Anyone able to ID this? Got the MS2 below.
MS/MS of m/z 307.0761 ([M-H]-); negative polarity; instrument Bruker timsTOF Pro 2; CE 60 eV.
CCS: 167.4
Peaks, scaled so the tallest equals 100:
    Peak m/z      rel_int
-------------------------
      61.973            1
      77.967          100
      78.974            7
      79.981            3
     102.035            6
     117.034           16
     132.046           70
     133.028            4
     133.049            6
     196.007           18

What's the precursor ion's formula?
C14H15N2O4S-
Assigned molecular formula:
C14H16N2O4S
Structure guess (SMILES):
c1ccc2ccoc2c1S(=O)(=O)NC1CCC(=O)NC1C
